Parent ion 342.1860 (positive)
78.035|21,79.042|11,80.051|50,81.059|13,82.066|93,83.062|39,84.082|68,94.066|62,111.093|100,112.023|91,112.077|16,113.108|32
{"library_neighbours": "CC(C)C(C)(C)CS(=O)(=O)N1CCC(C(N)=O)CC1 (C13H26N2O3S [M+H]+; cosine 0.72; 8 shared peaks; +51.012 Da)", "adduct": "[M+H]+", "neutral_mass": "341.1773", "formula": "C16H27N3O3S", "diagnostic_ions": "84.082 = tetrahydropyridinium (piperidine type)", "groups": "sulfonamide; piperidine", "smiles": "CCCCS(=O)(=O)N1CCC(c2nc(C3CCCC3)no2)CC1", "instrument": "Bruker timsTOF Pro 2", "collision_energy": "60 eV", "ccs": "179.1"}
